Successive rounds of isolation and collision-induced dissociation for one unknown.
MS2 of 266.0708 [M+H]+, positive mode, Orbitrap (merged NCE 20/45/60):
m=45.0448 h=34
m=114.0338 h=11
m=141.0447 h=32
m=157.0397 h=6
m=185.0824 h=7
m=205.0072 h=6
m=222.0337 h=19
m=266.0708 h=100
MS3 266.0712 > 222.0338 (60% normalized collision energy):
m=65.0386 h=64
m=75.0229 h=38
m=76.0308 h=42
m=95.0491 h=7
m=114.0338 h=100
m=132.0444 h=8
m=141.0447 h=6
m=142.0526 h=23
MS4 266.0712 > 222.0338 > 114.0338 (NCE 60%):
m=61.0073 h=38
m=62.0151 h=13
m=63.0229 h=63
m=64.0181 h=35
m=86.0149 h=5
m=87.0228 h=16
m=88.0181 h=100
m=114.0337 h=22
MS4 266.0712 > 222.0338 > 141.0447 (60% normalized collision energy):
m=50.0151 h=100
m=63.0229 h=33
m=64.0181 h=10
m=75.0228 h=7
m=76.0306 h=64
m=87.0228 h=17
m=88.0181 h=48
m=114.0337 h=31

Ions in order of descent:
C10H12N5O2S+ -(CH4N2)-> C9H8N3O2S+
Formula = C10H11N5O2S
Smiles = c1cc(S(N)(=O)=O)ccc1Nc1cc(N)ncn1
Name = 4-[(6-AMINO-4-PYRIMIDINYL)AMINO]BENZENESULFONAMIDE
